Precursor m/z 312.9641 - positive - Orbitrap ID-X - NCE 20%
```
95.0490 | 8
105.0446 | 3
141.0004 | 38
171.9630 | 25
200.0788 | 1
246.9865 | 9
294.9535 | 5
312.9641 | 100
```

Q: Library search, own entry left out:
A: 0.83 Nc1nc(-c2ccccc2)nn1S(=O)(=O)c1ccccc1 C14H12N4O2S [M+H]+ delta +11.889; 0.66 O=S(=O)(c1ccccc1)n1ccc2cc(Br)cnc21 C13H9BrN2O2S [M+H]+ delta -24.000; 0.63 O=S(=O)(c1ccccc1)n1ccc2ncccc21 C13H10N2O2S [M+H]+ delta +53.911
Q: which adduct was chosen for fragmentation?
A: [M+H]+
Q: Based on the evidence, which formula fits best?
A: C11H9BrN2O2S
Q: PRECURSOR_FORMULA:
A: C11H10BrN2O2S+
Q: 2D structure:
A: O=S(=O)(Nc1ccc(Br)cn1)c1ccccc1
